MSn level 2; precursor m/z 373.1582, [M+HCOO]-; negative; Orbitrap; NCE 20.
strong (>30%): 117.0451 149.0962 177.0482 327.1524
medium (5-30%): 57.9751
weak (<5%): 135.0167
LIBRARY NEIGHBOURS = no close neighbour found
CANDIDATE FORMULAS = C11H28N4O3S2 (-0.9 ppm), C19H24N2OS (-2.9 ppm), C13H23F3N2O4 (-3.0 ppm), C11H26ClFN6S (-3.7 ppm), C12H29N2O4PS (+4.4 ppm); 21 CHNOPSFCl formulas within 5 ppm
FORMULA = C19H24N2OS
FRAGMENTS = 327.1524 C19H23N2OS-; 177.0482 C9H9N2S-; 149.0962 C10H13O-; 57.9751 CNS-
RDBE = 9
SMILES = CC(C)(C)c1ccc(OCCNC(=S)Nc2ccccc2)cc1
